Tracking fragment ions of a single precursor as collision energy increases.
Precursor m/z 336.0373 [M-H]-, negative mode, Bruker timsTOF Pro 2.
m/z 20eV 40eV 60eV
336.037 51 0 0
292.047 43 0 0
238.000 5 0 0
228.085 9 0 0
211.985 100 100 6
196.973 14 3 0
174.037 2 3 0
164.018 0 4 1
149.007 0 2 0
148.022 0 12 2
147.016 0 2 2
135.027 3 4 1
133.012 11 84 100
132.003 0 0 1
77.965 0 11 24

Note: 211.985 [C8H6NO2S2-] is the top peak at low CE, replaced by 133.012 [C8H5S-] once the energy is high.
Assigned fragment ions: 292.047 C14H14NO2S2-; 211.985 C8H6NO2S2-; 196.973 C8H5O2S2-; 133.012 C8H5S-; 77.965 NO2S-. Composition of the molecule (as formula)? C15H15NO4S2. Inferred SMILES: CC1C2CN(S(=O)(=O)c3csc4ccccc34)C1(C(=O)O)C2.
